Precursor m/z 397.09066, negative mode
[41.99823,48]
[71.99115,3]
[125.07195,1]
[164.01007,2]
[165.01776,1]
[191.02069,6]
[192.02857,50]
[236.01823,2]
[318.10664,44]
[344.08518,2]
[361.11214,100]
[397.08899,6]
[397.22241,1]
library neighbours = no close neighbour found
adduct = [M+Cl]-
neutral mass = 362.1213
candidate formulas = C17H19FN4O2S (0.0 ppm), C15H13F3N8 (-0.7 ppm), C14H23ClF4N2S (+1.7 ppm), C14H26ClF2O4P (-3.5 ppm); 51 CHNOPSFCl formulas within 5 ppm
formula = C17H19FN4O2S
fragments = 318.10664 C16H17FN3OS-; 192.02857 C10H7FNS-; 191.02069 C10H6FNS-; 41.99823 CNO-
class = Thiophene carboxylic acids and derivatives
smiles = NC(=O)Nc1cc(-c2cccc(F)c2)sc1C(=O)NC1CCCNC1
instrument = Orbitrap ID-X, MSn scans merged into one pseudo-MS2
collision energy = stepped or merged NCE 15/20/40/60
